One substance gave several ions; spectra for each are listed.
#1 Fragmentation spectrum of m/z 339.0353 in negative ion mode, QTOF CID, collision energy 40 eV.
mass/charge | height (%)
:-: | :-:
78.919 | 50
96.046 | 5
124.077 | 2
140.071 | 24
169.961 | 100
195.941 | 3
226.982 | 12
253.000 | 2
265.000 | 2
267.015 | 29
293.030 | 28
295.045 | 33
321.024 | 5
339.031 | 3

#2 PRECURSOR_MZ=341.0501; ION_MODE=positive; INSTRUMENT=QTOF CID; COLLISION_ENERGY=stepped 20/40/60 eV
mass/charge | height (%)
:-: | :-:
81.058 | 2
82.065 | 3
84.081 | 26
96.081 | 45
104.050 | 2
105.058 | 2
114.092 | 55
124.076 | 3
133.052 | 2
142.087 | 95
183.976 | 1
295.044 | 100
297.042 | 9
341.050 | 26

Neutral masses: 340.0426 from 339.0353 as [M-H]-, 340.0428 from 341.0501 as [M+H]+.
Q: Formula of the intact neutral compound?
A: C14H17BrN2O3
Q: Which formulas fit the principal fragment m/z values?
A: from the [M-H]- precursor, 295.045 C13H16BrN2O-, 293.030 C13H14BrN2O-, 267.015 C11H12BrN2O-, 169.961 C6H5BrN-, 78.919 Br-
Q: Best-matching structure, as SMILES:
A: CC1(C(=O)O)CCCN1CC(=O)Nc1ccc(Br)cc1
